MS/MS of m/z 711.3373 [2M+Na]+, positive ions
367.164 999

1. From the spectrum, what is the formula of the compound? C19H24N2O4
2. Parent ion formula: C38H48N4NaO8+
3. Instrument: Bruker timsTOF Pro 2
4. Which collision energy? 60 eV
5. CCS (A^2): 272.0
